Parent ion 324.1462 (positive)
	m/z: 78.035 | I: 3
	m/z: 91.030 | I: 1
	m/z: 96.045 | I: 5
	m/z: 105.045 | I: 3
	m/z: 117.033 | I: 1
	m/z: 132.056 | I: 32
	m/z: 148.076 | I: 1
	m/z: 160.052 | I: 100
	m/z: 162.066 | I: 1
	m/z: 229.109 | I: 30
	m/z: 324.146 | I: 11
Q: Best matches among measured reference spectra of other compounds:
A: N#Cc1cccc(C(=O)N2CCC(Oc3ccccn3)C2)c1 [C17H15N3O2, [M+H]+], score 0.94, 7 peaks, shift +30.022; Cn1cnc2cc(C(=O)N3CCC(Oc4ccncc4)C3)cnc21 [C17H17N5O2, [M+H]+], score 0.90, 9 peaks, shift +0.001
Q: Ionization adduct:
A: [M+H]+
Q: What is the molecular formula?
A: C17H17N5O2
Q: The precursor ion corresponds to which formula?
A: C17H18N5O2+
Q: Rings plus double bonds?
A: 12
Q: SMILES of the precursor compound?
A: Cn1ncc2cc(C(=O)N3CCC(Oc4ccccn4)C3)cnc21
Q: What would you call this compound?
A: 2-[(1-{1-methyl-1H-pyrazolo[3,4-b]pyridine-5-carbonyl}pyrrolidin-3-yl)oxy]pyridine
Q: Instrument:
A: Bruker timsTOF Pro 2
Q: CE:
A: stepped 20/40/60 eV
Q: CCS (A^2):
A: 175.0
